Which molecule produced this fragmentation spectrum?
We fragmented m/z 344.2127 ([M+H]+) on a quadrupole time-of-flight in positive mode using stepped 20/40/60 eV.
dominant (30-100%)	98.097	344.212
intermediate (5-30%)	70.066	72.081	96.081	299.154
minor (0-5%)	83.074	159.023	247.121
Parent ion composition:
C15H30N5O2S+
Which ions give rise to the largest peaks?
299.154 C13H23N4O2S+; 98.097 C6H12N+; 70.066 C4H8N+
Neutral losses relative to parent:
C2H7N (dimethylamine or ethylamine) to 299.154
What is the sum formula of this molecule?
C15H29N5O2S
Propose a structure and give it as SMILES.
Cc1nc(S(=O)(=O)N(CCN(C)C)C2CCN(C)CC2)cn1C
